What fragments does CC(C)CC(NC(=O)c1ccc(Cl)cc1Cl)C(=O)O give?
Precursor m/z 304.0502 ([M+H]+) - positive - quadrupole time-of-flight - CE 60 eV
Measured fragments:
74.0150(9)  108.9840(65)  144.9611(100)
